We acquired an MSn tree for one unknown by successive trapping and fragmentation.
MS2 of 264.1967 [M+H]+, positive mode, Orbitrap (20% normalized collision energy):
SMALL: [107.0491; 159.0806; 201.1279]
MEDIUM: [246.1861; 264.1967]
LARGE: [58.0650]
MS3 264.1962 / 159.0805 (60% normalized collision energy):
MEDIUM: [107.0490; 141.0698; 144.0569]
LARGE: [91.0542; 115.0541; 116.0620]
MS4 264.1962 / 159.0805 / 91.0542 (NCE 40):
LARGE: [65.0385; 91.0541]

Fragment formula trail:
C16H26NO2+, minus C5H15NO gives C11H11O+, minus C4H4O gives C7H7+
Q: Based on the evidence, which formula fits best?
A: C16H25NO2
Q: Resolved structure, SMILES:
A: CN(C)CC(c1ccc(O)cc1)C1(O)CCCCC1
Q: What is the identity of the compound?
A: Desvenlafaxine
